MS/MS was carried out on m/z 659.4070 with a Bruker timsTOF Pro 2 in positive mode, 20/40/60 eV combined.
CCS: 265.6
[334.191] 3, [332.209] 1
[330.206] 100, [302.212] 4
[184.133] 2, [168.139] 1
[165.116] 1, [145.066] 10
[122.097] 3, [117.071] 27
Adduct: [2M+H]+
Neutral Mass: 329.1991
Formula: C20H27NO3
Precursor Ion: C40H55N2O6+
Fragments: 330.206 C20H28NO3+, 145.066 C10H9O+, 117.071 C9H9+
Smiles: CCOC1CC(O)C12CCN(C(=O)C1(c3ccccc3)CC1)CC2
